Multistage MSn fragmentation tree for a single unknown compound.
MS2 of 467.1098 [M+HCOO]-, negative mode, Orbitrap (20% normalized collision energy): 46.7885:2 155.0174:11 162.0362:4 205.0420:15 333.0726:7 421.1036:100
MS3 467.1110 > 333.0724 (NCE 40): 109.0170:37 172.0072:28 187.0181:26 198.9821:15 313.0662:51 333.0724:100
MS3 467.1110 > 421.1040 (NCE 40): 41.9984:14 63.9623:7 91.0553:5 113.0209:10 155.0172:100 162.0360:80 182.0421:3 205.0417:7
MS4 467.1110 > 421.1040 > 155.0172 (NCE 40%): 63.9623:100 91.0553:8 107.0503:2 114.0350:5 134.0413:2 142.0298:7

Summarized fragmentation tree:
C21H21F2N2O6S- -(C8H6O2)-> C13H15F2N2O4S-
C21H21F2N2O6S- -(CH2O2)-> C20H19F2N2O4S- -(C13H12F2N2O2)-> C7H7O2S-
Determine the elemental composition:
C20H20F2N2O4S
Can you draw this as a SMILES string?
Cc1ccc(S(=O)(=O)CCCN2C(=O)NC(C)(c3ccc(F)cc3F)C2=O)cc1
